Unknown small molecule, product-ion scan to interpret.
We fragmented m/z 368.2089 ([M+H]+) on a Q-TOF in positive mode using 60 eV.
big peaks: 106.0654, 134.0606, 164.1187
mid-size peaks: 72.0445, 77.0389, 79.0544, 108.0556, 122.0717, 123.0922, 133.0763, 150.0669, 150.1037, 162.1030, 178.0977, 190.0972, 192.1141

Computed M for [M+H]+: 368.2089 - 1.0073 = 367.2016
Mass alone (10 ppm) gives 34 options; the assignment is C20H25N5O2, error +2.2 ppm, RDBE 11.
Interpreting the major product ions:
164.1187 C9H14N3+, loss of C11H12N2O2
134.0606 C8H8NO+, loss of C12H18N4O
122.0717 C6H8N3+, loss of C14H18N2O2
106.0654 C7H8N+, loss of C13H18N4O2
77.0389 C6H5+, loss of C14H21N5O2
The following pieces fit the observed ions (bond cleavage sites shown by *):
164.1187 *C(*)c1ccnc(N2CCCC2)n1
134.0606 *C(=O)Cc1ccc(C)nc1
106.0654 *Cc1ccc(C)nc1
Spectrum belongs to 2-(6-methylpyridin-3-yl)-1-{2-[2-(pyrrolidin-1-yl)pyrimidin-4-yl]morpholin-4-yl}ethan-1-one (C20H25N5O2); structure given as c1(N2CCCC2)nccc(C2CN(C(=O)Cc3ccc(C)nc3)CCO2)n1.
